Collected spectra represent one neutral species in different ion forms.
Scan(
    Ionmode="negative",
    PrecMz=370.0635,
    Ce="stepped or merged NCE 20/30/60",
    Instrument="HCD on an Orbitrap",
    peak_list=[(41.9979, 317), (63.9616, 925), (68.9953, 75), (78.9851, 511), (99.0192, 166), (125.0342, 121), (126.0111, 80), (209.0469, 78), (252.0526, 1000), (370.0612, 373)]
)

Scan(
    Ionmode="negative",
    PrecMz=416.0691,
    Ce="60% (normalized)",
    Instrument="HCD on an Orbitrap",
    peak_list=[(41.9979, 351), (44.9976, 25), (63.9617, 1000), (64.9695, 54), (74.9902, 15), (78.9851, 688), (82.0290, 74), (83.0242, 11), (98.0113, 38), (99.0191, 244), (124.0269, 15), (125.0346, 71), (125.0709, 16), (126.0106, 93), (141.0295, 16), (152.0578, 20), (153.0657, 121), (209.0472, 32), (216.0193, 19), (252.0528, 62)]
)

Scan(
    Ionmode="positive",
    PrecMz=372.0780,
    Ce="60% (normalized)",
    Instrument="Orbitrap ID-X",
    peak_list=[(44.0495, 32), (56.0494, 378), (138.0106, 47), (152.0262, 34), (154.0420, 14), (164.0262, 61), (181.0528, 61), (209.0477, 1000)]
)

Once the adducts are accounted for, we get 371.0708 from 370.0635 as [M-H]-, 371.0709 from 416.0691 as [M+HCOO]-, 371.0707 from 372.0780 as [M+H]+.
Formula	C15H18ClN3O4S
Fragments	from the [M-H]- precursor, 126.0111 C6H5ClN-, 41.9979 CNO-
Smiles	O=C(CN1CCN(c2cccc(Cl)c2)C1=O)NC1CCS(=O)(=O)C1
